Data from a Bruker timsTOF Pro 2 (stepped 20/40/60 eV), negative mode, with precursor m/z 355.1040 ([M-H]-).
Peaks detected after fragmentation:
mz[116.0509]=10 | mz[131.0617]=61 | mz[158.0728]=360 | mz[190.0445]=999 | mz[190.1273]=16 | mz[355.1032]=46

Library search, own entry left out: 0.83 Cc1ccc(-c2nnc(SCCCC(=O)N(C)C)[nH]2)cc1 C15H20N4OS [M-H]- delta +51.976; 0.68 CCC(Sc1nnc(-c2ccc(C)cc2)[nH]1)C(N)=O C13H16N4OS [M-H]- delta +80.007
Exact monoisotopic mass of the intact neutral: 356.1107
Candidate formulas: C18H17FN4OS (+1.6 ppm), C18H14F2N4O2 (+7.8 ppm), C9H20F4N4O4S (-8.0 ppm); 99 CHNOPSFCl formulas within 10 ppm
Proposed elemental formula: C18H17FN4OS
Product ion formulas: 190.0445 C9H8N3S-, 158.0728 C9H8N3-
Substructure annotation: amide, thioether, benzene ring, aryl fluoride
Predicted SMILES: Cc1ccccc1-n1cnnc1SCCC(=O)Nc1ccccc1F
What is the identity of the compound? N-(2-fluorophenyl)-3-{[4-(2-methylphenyl)-4H-1,2,4-triazol-3-yl]sulfanyl}propanamide
